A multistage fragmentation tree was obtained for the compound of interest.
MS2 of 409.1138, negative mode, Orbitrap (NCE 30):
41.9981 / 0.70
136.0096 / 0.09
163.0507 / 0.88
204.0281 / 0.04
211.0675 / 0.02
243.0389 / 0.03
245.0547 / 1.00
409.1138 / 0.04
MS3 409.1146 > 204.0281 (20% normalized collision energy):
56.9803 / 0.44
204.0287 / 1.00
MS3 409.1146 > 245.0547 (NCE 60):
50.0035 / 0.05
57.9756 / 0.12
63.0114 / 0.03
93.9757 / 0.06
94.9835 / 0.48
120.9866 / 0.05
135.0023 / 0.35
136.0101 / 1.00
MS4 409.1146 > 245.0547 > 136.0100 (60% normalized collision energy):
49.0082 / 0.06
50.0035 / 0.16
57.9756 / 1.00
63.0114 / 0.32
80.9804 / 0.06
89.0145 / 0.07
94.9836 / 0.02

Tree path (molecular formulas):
C21H18FN4O2S- -(C8H8N2O2)-> C13H10FN2S- -(C7H6F)-> C6H4N2S-
{"adduct": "[M-H]-", "formula": "C21H19FN4O2S", "smiles": "Cc1nn(Cc2ccc(F)cc2)c2sc(C(=O)NCCc3ccc(=O)[nH]c3)cc12"}
